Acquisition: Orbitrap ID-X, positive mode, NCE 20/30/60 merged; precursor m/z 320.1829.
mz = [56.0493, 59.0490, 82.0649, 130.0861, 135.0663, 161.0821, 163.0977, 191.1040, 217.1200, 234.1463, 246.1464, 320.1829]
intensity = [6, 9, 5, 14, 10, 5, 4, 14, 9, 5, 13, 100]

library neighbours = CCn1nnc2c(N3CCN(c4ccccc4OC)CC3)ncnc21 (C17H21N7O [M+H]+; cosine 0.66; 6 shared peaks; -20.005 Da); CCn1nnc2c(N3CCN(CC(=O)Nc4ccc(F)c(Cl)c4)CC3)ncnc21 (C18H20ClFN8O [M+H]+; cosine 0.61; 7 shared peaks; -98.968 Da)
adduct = [M+H]+
formula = C14H21N7O2
groups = amide; piperazine; pyrimidine
smiles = CCOCC(=O)N1CCN(c2ncnc3c2nnn3CC)CC1
